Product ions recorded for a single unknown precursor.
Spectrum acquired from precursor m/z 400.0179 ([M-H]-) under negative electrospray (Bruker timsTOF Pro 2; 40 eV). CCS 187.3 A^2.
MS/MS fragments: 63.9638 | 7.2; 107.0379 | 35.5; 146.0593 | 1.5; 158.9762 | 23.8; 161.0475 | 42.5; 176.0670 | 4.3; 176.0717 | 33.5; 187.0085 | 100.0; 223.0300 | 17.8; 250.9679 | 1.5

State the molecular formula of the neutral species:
C17H17Cl2NO4S
Identify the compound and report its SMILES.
COc1ccccc1NC(=O)C(C)S(=O)(=O)Cc1ccc(Cl)c(Cl)c1
